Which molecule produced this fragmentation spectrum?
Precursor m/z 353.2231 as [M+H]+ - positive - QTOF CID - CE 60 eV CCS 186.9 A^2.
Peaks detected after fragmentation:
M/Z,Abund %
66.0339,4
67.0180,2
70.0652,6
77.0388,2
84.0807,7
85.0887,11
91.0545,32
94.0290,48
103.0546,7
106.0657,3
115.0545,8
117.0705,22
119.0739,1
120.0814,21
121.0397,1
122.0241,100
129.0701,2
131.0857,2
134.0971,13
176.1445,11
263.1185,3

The [M+H]+ assignment implies a neutral mass of 353.2231 - 1.0073 = 352.2158 Da.
Formula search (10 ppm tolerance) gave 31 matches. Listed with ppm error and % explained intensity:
C19H29FN2O3 -1.1 ppm, 98%
C22H28N2O2 +2.1 ppm, 98%
C15H25FN8O +6.5 ppm, 66%
C19H32N2O2S -7.5 ppm, 98%
Result: C22H28N2O2 (+2.1 ppm, RDBE 10). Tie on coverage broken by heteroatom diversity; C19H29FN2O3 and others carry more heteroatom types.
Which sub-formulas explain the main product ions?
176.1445 C12H18N+, loss of C10H11NO2
134.0971 C9H12N+, loss of C13H17NO2
122.0241 C6H4NO2+, loss of C16H25N
120.0814 C8H10N+, loss of C14H19NO2
117.0705 C9H9+, loss of C13H20N2O2
94.0290 C5H4NO+, loss of C17H25NO
91.0545 C7H7+, loss of C15H22N2O2; benzyl/tropylium
Structure: CC(C)(C)n1cccc(C(=O)NC2(Cc3ccccc3)CC2(C)C)c1=O (C22H28N2O2).
